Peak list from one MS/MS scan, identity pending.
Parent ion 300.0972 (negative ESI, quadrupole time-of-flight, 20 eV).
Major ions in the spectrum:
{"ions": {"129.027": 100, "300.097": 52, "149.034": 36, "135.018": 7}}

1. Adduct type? [M-H]-
2. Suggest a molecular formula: C13H14F3N3O2
3. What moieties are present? amide, furan, pyrazole, trifluoromethyl
4. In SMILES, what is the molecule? Cc1ccc(C(C)NC(=O)Cn2ccc(C(F)(F)F)n2)o1
